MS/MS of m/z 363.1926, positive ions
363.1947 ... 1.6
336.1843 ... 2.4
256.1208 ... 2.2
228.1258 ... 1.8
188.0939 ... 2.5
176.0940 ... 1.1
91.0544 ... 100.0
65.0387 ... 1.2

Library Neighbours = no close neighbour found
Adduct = [M+H]+
Neutral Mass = 362.1855
Formula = C20H22N6O
Diagnostic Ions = 91.0544 = benzyl/tropylium
Smiles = O=C1CC(CNc2ncnc3c2ncn3C2CC2)CN1Cc1ccccc1
Instrument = Orbitrap ID-X
Collision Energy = 45% (normalized)
